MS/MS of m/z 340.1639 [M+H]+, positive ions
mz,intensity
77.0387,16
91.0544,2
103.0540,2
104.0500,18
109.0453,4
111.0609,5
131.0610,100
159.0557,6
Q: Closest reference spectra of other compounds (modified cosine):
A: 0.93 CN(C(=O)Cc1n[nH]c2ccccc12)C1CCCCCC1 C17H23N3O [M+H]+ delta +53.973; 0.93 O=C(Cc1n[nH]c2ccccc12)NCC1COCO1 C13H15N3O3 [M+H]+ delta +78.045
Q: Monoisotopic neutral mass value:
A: 339.1558
Q: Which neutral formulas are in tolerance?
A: C17H20F3N3O (+2.3 ppm), C15H25F3NO2P (-2.6 ppm), C9H19F2N9O3 (-3.7 ppm), C12H23F2N5O2S (+7.6 ppm); 42 CHNOPSFCl formulas within 10 ppm
Q: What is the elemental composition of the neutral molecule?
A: C17H20F3N3O
Q: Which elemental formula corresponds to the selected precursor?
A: C17H21F3N3O+
Q: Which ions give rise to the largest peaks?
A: 159.0557 C9H7N2O+; 111.0609 C7H8F+; 109.0453 C7H6F+; 77.0387 C6H5+
Q: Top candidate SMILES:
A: CN(C(=O)Cc1n[nH]c2ccccc12)C1CCC(C(F)(F)F)CC1
Q: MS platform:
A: Bruker timsTOF Pro 2
Q: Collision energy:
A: 60 eV
Q: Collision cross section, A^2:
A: 180.6
